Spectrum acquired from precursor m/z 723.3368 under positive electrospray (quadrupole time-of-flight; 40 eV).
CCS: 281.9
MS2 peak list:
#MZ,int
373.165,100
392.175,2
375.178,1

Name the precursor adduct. [2M+Na]+. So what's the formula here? C20H22N4O2.
